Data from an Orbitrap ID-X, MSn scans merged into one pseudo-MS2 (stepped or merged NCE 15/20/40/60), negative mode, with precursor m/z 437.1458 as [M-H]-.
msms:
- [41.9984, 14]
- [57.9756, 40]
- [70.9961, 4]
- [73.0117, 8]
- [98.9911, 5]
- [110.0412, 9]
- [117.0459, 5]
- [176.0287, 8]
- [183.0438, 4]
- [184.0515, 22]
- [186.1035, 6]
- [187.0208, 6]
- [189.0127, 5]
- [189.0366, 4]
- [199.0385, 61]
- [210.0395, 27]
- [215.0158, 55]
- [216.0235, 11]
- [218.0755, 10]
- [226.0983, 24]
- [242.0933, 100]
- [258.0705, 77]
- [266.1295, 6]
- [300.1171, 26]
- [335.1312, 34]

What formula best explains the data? C23H23FN4O2S. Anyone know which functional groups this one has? amide; lactam; thioether; benzene ring; aryl fluoride. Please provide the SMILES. CCC(SC1=Nc2ccccc2C2=NC(C(C)C)C(=O)N12)C(=O)Nc1ccc(F)cc1.
